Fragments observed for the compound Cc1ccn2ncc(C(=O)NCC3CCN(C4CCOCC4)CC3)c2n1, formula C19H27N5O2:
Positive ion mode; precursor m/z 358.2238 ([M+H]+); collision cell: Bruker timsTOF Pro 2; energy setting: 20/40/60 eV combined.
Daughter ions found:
peak_list = [(98.0971, 26, "C6H12N+"), (105.0452, 42), (132.0561, 55, "C7H6N3+"), (160.0510, 1000, "C8H6N3O+"), (182.1545, 108, "C11H20NO+"), (358.2254, 653, "C19H28N5O2+")]
Collision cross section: 189.7
